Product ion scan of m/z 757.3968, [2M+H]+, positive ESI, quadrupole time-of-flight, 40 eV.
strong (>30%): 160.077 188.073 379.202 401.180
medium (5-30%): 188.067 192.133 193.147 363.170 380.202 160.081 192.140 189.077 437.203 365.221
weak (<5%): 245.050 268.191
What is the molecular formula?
C23H26N2O3
Which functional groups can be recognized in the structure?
amide, lactam, benzene ring, piperidine
Canonical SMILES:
Cc1ccc(OC2CCN(C(=O)CN3C(=O)CCc4ccccc43)CC2)cc1
